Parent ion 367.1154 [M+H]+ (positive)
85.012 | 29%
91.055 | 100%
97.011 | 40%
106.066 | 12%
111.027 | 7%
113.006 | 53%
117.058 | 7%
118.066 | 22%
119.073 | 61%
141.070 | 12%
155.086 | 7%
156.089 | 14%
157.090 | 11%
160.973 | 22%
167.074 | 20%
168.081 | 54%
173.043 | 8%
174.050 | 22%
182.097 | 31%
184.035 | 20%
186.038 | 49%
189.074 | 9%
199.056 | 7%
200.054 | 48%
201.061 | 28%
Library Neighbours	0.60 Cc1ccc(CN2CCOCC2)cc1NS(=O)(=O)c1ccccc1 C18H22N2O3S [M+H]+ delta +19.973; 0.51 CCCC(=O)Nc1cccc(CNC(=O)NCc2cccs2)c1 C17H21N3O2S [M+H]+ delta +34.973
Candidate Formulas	C10H19F4N4O4P (+0.3 ppm), C17H22N2O3S2 (+2.6 ppm), C12H24ClFO9 (-3.2 ppm), C8H21Cl2FN8O3 (-4.5 ppm), C16H25Cl2FN2S (-5.0 ppm); 128 CHNOPSFCl formulas within 10 ppm
Formula	C17H22N2O3S2
Smiles	Cc1ccc(S(=O)(=O)Nc2cc(CN3CCOCC3)ccc2C)s1
Instrument	Bruker timsTOF Pro 2
Collision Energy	60 eV
Ccs	181.7
